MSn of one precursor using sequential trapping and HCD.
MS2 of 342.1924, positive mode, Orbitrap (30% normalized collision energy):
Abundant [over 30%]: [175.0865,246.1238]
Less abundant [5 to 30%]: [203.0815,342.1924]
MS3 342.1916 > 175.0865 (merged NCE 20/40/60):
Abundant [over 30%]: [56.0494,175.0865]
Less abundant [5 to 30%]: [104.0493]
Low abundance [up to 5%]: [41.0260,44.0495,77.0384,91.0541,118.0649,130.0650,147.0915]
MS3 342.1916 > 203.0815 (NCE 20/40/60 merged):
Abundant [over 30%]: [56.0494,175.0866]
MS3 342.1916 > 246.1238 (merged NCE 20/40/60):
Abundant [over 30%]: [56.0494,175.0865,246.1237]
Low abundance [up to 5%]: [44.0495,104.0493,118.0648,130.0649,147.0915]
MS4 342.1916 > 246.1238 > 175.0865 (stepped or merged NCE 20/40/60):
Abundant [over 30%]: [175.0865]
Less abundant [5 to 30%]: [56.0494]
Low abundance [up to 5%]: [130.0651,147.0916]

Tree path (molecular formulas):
C18H24N5O2+ -(C8H13N3O)-> C10H11N2O+
C18H24N5O2+ -(C7H13N3)-> C11H11N2O2+
C18H24N5O2+ -(C5H8N2)-> C13H16N3O2+ -(C3H5NO)-> C10H11N2O+
- In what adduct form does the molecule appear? [M+H]+
- Empirical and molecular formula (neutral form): C18H23N5O2
- Compound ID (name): 2-{4-[(6-PROPOXYPYRIDIN-3-YL)METHYL]PIPERAZINE-1-CARBONYL}PYRAZINE
- In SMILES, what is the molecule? n1cc(CN2CCN(C(=O)c3cnccn3)CC2)ccc1OCCC
